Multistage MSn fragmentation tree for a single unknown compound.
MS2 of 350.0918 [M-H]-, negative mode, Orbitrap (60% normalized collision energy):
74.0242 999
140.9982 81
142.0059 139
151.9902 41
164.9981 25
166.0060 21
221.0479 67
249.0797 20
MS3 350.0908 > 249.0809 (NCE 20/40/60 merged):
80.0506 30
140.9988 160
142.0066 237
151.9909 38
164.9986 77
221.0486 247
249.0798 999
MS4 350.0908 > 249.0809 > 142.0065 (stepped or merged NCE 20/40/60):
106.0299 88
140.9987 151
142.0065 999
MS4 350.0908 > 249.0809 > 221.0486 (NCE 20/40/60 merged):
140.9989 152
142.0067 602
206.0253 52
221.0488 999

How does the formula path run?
C16H17ClN3O4- -(C3H3NO3)-> C13H14ClN2O- -(C2H4)-> C11H10ClN2O-
Q: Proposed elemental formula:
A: C16H18ClN3O4
Q: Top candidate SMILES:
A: O=C(O)CNC(=O)CN1CCC(c2nc3cc(Cl)ccc3o2)CC1
